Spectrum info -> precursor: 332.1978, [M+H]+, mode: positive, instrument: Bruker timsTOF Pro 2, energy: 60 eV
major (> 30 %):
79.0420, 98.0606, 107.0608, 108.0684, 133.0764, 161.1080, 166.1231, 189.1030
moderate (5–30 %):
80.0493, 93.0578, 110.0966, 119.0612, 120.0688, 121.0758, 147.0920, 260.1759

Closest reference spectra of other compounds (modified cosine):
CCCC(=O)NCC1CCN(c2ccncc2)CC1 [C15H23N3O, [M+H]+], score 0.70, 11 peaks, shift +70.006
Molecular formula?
C18H25N3O3
Annotate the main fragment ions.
166.1231 C10H16NO+; 107.0608 C6H7N2+; 98.0606 C5H8NO+
Structure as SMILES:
CCOC(=O)c1cnccc1N1CCC(C(=O)N2CCCC2)CC1
